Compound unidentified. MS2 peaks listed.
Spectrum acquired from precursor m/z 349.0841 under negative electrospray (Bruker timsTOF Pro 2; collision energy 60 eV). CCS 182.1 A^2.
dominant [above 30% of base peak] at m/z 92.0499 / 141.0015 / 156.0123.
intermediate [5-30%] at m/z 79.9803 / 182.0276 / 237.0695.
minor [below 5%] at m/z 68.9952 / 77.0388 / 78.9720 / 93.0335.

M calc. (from [M-H]-): 349.0841 + 1.0073 = 350.0914 Da
We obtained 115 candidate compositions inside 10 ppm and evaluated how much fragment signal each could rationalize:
C14H17F3N2O3S +0.5 ppm, 100%
C12H14N8O3S +1.2 ppm, 98%
C11H18F4N2O4S -2.8 ppm, 98%
C8H18F3N6O2PS +3.5 ppm, 100%
C10H19N6O4PS -3.5 ppm, 100%
C14H17F3N2O3S and C10H19N6O4PS explain the fragments about equally well. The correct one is C14H17F3N2O3S (+0.5 ppm, RDBE 6).
Identify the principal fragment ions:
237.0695 C11H13N2O2S-, loss of C3H3F3O
182.0276 C8H8NO2S-, loss of C6H8F3NO
156.0123 C6H6NO2S-, loss of C8H10F3NO
141.0015 C6H5O2S-, loss of C8H11F3N2O
93.0335 C6H5O-, loss of C8H11F3N2O2S
92.0499 C6H6N-, loss of C8H10F3NO3S
79.9803 H2NO2S-, loss of C14H14F3NO
78.9720 HNO2S-, loss of C14H15F3NO
68.9952 CF3-, loss of C13H16N2O3S
Cleavage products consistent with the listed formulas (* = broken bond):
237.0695 *C1CCC(NS(=O)(=O)c2ccccc2)CN1*
156.0123 *NS(=O)(=O)c1ccccc1
141.0015 *S(=O)(=O)c1ccccc1
79.9803 *NS(*)(=O)=O
Identification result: N-[1-acetyl-6-(trifluoromethyl)piperidin-3-yl]benzenesulfonamide (C14H17F3N2O3S) with SMILES CC(=O)N1CC(NS(=O)(=O)c2ccccc2)CCC1C(F)(F)F.
